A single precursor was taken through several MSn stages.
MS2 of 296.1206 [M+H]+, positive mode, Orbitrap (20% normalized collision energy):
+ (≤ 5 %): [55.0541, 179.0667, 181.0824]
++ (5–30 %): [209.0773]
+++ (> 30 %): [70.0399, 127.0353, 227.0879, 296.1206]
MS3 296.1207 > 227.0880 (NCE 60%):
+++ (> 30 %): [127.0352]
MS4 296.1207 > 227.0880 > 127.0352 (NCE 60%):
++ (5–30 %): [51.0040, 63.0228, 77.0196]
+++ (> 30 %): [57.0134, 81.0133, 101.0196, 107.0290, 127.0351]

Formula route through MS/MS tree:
C14H16F2N3O2+ -(C2H3N3)-> C12H13F2O2+ -(C5H8O2)-> C7H5F2+
formula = C14H15F2N3O2
smiles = OCC1COC(Cn2cncn2)(c2ccc(F)cc2F)C1
